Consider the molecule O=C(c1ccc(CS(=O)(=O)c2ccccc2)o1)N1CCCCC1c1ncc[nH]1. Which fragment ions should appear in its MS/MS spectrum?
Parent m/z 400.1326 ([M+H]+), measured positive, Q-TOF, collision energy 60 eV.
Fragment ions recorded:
# high (above 30% of base peak)
121.0763 [C7H9N2+]
# mid (5-30%)
80.0252,81.0443 [C4H5N2+],82.0524 [C4H6N2+],84.0806 [C5H10N+],106.0529 [C6H6N2+],107.0602 [C6H7N2+],108.0207,108.0683 [C6H8N2+],119.0604 [C7H7N2+],125.0057 [C6H5OS+],133.0757 [C8H9N2+],135.0919 [C8H11N2+],178.0971 [C9H12N3O+]
# low (below 5%)
95.0605 [C5H7N2+],147.0558 [C8H7N2O+],162.0994
